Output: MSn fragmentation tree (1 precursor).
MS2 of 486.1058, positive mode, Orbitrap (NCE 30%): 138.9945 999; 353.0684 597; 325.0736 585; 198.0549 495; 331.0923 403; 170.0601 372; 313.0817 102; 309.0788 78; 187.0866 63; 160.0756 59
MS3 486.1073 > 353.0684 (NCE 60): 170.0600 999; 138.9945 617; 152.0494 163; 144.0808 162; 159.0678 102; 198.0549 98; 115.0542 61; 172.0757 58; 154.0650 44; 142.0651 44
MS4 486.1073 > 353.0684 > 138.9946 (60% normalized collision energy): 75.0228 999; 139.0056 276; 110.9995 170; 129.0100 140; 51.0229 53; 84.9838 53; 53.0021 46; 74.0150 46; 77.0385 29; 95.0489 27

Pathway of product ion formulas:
C23H21ClN3O7+ -(C4H7NO4)-> C19H14ClN2O3+ -(C12H10N2O2)-> C7H4ClO+
{"adduct": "[M+H]+", "formula": "C23H20ClN3O7", "smiles": "O=C(O)CC(NC(=O)C(Cc1cc(=O)[nH]c2ccccc12)NC(=O)c1ccc(Cl)cc1)C(=O)O"}
